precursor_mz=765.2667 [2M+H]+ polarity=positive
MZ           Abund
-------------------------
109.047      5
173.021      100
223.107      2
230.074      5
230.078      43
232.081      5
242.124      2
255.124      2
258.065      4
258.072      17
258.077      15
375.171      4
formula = C19H18F4N2O2
precursor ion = C38H37F8N4O4+
fragments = 230.078 C11H11F3NO+, 173.021 C8H4F3O+
groups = amide; benzene ring; trifluoromethyl; aryl fluoride
smiles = CCN(CC(=O)NCc1ccc(F)cc1)C(=O)c1ccccc1C(F)(F)F
instrument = Bruker timsTOF Pro 2
collision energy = 60 eV
